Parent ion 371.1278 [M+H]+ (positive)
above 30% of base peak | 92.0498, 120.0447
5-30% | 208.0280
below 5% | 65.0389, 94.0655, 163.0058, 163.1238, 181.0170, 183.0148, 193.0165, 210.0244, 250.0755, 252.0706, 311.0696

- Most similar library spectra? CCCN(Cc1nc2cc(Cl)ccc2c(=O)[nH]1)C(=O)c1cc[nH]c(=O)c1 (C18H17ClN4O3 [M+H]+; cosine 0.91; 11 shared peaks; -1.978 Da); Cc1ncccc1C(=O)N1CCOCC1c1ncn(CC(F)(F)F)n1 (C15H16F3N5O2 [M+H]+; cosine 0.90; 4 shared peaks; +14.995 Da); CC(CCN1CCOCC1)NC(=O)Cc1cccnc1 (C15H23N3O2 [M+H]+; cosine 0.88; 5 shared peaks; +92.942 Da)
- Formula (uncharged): C19H19ClN4O2
- The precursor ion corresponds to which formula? C19H20ClN4O2+
- Give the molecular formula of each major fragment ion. 250.0755 C12H13ClN3O+, 208.0280 C9H7ClN3O+, 181.0170 C8H6ClN2O+, 120.0447 C7H6NO+, 94.0655 C6H8N+, 92.0498 C6H6N+
- Annotation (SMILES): c1(CN(CCC)C(=O)c2ccnc(C)c2)nc2cc(Cl)ccc2c(=O)[nH]1
- Name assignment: N-[(7-chloro-4-oxo-3,4-dihydroquinazolin-2-yl)methyl]-2-methyl-N-propylpyridine-4-carboxamide
- Instrument: Bruker timsTOF Pro 2
- CE: 40 eV
- CCS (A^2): 191.8
